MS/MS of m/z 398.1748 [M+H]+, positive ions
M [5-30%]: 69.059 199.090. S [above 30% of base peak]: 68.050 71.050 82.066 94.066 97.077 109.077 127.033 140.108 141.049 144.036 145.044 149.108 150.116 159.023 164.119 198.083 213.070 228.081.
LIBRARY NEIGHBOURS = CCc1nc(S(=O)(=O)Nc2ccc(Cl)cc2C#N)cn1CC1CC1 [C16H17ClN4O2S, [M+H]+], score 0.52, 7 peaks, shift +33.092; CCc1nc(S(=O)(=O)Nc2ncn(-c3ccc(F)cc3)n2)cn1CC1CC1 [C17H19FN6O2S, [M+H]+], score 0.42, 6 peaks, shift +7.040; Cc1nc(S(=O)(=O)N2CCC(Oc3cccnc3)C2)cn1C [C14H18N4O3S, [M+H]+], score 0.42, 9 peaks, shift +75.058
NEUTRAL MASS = 397.1671
FORMULA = C18H27N3O5S
PRECURSOR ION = C18H28N3O5S+
FRAGMENTS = 150.116 C9H14N2+, 149.108 C9H13N2+, 145.044 C5H9N2OS+, 127.033 C5H7N2S+, 71.050 C4H7O+
SMILES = CCc1nc(S(=O)(=O)N2CCC(C3CCCO3)C2C(=O)O)cn1CC1CC1
INSTRUMENT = Bruker timsTOF Pro 2
COLLISION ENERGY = 60 eV
CCS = 194.2
